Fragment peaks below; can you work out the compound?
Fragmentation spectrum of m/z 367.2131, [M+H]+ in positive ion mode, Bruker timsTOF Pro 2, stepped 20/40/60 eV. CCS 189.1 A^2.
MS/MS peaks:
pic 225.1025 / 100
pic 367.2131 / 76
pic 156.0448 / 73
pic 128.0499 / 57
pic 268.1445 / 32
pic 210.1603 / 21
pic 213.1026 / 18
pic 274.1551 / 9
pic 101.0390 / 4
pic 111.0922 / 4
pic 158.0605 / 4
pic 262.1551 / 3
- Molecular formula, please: C21H26N4O2
- Chemical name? 1-(pyrrolidin-1-yl)-2-[4-(quinoline-3-carbonyl)-1,4-diazepan-1-yl]ethan-1-one
- SMILES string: O=C(CN1CCCN(C(=O)c2cnc3ccccc3c2)CC1)N1CCCC1
